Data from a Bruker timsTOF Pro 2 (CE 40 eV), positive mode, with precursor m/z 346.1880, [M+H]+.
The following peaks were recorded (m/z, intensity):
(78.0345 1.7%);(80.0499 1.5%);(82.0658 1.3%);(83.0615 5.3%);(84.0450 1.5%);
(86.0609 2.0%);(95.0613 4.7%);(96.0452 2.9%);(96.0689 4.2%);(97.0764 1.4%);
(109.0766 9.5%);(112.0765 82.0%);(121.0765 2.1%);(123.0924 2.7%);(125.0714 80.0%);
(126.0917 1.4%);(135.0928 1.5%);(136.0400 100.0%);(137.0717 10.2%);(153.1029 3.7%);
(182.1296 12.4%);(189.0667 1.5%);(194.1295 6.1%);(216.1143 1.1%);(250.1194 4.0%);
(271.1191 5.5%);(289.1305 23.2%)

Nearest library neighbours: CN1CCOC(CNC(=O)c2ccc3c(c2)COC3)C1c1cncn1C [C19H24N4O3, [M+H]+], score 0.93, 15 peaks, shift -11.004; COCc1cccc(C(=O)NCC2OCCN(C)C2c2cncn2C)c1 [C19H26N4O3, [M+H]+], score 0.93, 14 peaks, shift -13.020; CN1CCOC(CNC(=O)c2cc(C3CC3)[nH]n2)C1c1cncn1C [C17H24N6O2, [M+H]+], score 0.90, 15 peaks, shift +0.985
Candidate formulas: C14H24FN5O4 (-1.5 ppm), C17H23N5O3 (+1.8 ppm), C11H25F2N5O5 (-4.8 ppm), C17H23F4N3 (-6.0 ppm), C12H29FN3O5P (-6.3 ppm); 37 CHNOPSFCl formulas within 10 ppm
Formula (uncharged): C17H23N5O3
Which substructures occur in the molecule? amide; methoxy; tertiary amine; pyridine; morpholine; imidazole
Any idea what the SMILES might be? COc1ncccc1C(=O)NCC1OCCN(C)C1c1cncn1C
